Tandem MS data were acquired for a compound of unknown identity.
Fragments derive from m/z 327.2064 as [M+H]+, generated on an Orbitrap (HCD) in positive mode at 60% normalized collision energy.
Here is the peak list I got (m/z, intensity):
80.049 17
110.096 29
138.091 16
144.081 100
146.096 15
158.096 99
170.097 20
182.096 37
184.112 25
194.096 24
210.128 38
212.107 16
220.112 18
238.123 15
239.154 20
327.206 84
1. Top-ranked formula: C20H26N2O2
2. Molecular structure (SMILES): CCC1C2CC3C4N(C)c5ccccc5C45CC(C2C5O)N3C1O
3. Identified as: ajmaline
4. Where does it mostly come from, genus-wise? Rauvolfia
